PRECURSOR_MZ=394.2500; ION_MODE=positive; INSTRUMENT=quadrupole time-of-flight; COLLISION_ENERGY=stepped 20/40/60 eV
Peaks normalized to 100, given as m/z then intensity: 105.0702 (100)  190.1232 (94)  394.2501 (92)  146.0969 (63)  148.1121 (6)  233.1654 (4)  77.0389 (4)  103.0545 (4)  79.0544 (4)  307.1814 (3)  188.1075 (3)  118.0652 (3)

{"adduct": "[M+H]+", "neutral_mass": "393.2416", "precursor_ion": "C24H32N3O2+", "fragments": "233.1654 C14H21N2O+, 190.1232 C12H16NO+, 148.1121 C10H14N+, 146.0969 C10H12N+, 105.0702 C8H9+, 103.0545 C8H7+, 79.0544 C6H7+, 77.0389 C6H5+", "diagnostic_ions": "77.0389 = phenyl", "formula": "C24H31N3O2", "rdbe": "11", "groups": "amide, secondary amine, tertiary amine, benzene ring, morpholine", "smiles": "C(c1ccccc1CNC(C)C(=O)N1CCCc2ccccc21)N1CCOCC1"}
